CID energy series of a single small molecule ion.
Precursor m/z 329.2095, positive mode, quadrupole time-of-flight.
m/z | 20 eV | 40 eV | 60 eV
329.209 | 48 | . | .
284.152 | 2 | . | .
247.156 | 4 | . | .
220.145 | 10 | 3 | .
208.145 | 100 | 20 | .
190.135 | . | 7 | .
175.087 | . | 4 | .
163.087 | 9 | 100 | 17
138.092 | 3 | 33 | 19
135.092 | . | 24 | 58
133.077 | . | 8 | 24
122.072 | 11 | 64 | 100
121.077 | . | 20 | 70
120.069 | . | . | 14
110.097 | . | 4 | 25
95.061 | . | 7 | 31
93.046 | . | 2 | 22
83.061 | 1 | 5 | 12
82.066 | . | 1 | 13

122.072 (C6H8N3+) becomes the base peak at high energy, while 208.145 (C11H18N3O+) holds that role at low energy.
Q: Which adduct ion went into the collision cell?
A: [M+H]+
Q: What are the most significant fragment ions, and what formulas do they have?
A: 208.145 C11H18N3O+; 163.087 C9H11N2O+; 138.092 C8H12NO+; 135.092 C8H11N2+; 133.077 C8H9N2+; 122.072 C6H8N3+; 121.077 C7H9N2+; 120.069 C7H8N2+
Q: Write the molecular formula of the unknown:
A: C17H24N6O
Q: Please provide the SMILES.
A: CCN1C(=O)CCC(CNc2ncc(C)cn2)C1c1nccn1C
